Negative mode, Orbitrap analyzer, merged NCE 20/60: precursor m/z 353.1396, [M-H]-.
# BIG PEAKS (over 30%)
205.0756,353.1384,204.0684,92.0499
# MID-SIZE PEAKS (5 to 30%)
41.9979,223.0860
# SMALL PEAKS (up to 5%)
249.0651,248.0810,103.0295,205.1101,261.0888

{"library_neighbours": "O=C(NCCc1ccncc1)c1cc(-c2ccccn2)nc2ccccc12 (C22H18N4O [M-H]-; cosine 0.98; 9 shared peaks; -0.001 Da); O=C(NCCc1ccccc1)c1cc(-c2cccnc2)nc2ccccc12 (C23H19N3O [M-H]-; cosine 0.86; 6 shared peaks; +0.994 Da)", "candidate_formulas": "C15H28Cl2N2O3 (-2.3 ppm), C16H23ClN4O3 (+2.8 ppm), C22H18N4O (-3.3 ppm); 33 CHNOPSFCl formulas within 5 ppm", "formula": "C22H18N4O", "diagnostic_ions": "41.9979 = cyanate", "groups": "amide; benzene ring; pyridine", "smiles": "O=C(NCCc1ccncc1)c1cc(-c2ccncc2)nc2ccccc12"}
